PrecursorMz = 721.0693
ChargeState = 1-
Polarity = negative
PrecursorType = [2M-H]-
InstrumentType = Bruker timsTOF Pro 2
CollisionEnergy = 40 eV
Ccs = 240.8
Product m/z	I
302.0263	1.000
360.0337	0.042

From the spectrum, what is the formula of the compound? C14H16ClNO6S. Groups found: carboxylic acid; sulfonamide; benzene ring; aryl chloride. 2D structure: c1cc(S(=O)(=O)NCC2=CCCOC2)cc(Cl)c1OCC(=O)O.
